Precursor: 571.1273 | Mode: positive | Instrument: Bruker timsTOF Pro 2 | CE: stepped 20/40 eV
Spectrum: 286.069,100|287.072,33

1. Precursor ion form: [2M+H]+
2. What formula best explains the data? C11H15N3O2S2
